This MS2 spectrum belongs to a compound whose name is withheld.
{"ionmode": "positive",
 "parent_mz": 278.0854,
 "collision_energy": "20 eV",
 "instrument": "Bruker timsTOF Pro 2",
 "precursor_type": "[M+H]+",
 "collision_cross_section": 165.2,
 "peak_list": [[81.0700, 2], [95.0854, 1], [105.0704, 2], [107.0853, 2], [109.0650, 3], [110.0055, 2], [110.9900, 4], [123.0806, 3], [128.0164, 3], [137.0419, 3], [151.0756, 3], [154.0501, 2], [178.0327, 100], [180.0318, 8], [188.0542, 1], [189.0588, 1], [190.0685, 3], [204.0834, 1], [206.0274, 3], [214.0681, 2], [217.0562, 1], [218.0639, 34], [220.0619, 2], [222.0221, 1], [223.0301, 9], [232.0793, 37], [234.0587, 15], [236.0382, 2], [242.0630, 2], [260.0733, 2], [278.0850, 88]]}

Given [M+H]+, one obtains M = 278.0854 - 1.0073 = 277.0781 Da.
Formula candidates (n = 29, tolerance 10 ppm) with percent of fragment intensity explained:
C6H17ClFN5O2S +2.1 ppm, 86%
C8H14F3NO6 +2.9 ppm, 81%
C14H15NO3S +3.1 ppm, 92%
C7H12FN7O2S +8.7 ppm, 73%
C9H13F2N5OS -10.0 ppm, 82%
Scoring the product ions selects C14H15NO3S (mass error +3.1 ppm, RDBE 8).
Main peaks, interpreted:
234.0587 C12H12NO2S+, loss of C2H4O
232.0793 C13H14NOS+, loss of formic acid (or H2O + CO) (CH2O2)
223.0301 C10H9NO3S+, loss of C4H7
218.0639 C12H12NOS+, loss of C2H4O2
206.0274 C10H8NO2S+, loss of C4H8O
178.0327 C9H8NOS+, loss of C5H8O2
These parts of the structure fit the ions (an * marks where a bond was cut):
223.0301 *OC(=O)Cc1nc(-c2cccs2)oc1C
206.0274 *C(=O)Cc1nc(-c2cccs2)oc1C
178.0327 *Cc1nc(-c2cccs2)oc1C
The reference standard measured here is 2-methylprop-2-en-1-yl 2-[5-methyl-2-(thiophen-2-yl)-1,3-oxazol-4-yl]acetate, C14H15NO3S, C=C(C)COC(=O)Cc1nc(-c2cccs2)oc1C.
